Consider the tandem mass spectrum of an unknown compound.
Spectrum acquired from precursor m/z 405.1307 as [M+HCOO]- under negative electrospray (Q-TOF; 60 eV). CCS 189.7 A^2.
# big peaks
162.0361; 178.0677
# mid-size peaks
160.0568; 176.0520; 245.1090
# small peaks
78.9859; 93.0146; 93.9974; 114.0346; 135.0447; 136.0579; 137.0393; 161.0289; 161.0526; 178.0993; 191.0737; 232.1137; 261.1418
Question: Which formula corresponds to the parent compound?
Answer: C16H22F2N2O3S
Question: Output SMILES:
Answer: CC(CC(=O)NC1CCCN(S(C)(=O)=O)C1)c1ccc(F)cc1F
